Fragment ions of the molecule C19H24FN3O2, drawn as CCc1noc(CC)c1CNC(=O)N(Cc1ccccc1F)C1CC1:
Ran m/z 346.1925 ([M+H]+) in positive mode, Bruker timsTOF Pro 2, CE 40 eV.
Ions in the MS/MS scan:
82.0658 = 2.3 C5H8N+ | 83.0296 = 2.5 | 109.0455 = 100.0 C7H6F+ | 110.0542 = 10.2 C7H7F+ | 110.0974 = 2.2 C7H12N+ | 126.0922 = 10.6 C7H12NO+ | 138.0925 = 2.3 | 181.0983 = 15.2 C9H13N2O2+
CCS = 180.5
